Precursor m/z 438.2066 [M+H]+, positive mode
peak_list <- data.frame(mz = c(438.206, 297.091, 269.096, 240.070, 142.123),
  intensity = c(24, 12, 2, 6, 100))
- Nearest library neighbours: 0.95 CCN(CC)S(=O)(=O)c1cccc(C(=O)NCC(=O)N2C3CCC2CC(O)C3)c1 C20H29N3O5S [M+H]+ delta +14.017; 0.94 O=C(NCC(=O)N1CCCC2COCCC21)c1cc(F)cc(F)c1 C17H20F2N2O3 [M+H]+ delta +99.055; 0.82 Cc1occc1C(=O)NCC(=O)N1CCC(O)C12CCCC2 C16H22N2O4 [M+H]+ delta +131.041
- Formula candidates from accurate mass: C14H31N9O3S2 (+0.4 ppm), C21H31N3O5S (+2.0 ppm), C16H31F4N3O4S (+5.0 ppm); 138 CHNOPSFCl formulas within 10 ppm
- Which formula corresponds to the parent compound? C21H31N3O5S
- What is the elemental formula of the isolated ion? C21H32N3O5S+
- Exercise: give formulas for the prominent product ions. 297.091 C13H17N2O4S+, 240.070 C11H14NO3S+, 142.123 C8H16NO+
- Which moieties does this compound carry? amide; sulfonamide; benzene ring; piperidine
- Canonical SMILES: C(C)N(CC)S(=O)(=O)c1cccc(C(=O)NCC(=O)N2CCCC3COCCC32)c1
- MS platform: Bruker timsTOF Pro 2
- Energy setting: 20 eV
- Collision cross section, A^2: 216.1
